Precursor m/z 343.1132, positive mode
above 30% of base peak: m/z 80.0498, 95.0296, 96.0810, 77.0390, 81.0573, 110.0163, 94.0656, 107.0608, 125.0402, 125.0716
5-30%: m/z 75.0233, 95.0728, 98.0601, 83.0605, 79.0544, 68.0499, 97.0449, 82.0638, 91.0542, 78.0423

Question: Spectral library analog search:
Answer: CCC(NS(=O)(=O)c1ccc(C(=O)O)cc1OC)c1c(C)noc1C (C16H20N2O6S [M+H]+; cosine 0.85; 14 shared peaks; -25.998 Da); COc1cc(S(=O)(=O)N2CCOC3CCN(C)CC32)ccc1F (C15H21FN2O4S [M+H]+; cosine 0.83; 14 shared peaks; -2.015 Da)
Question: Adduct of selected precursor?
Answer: [M+H]+
Question: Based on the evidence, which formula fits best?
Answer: C15H19FN2O4S
Question: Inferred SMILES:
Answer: CCC(NS(=O)(=O)c1ccc(F)c(OC)c1)c1c(C)noc1C
Question: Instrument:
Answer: Bruker timsTOF Pro 2
Question: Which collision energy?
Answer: 60 eV
Question: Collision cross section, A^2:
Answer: 177.3
